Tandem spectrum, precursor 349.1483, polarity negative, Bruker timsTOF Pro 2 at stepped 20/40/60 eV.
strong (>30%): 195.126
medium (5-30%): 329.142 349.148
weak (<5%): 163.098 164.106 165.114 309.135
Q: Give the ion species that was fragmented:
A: [M-H]-
Q: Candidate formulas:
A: C17H20F2N4O2 (+0.4 ppm), C11H22N6O7 (+1.7 ppm), C12H18N10O3 (-2.2 ppm); 61 CHNOPSFCl formulas within 10 ppm
Q: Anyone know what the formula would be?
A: C17H20F2N4O2
Q: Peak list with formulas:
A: 329.142 C17H18FN4O2-; 163.098 C8H11N4-
Q: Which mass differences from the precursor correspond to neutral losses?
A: FH (hydrogen fluoride) to 329.142
Q: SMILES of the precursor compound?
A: COCc1n[nH]c(C2CCCCN2C(=O)Cc2c(F)cccc2F)n1
Q: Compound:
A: 2-(2,6-difluorophenyl)-1-{2-[3-(methoxymethyl)-1H-1,2,4-triazol-5-yl]piperidin-1-yl}ethan-1-one
